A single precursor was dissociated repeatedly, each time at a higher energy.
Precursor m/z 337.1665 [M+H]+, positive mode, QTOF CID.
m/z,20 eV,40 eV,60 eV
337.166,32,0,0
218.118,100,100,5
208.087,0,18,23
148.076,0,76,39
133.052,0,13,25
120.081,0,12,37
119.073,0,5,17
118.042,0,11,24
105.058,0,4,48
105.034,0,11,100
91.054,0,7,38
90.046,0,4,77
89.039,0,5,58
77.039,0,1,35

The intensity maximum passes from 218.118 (C13H16NO2+) at low energy to 105.034 (C7H5O+) at high energy.
formula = C19H20N4O2
smiles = CC(C)C(=O)N(C)Cc1ccc(C(=O)Nc2ccc(C#N)cn2)cc1
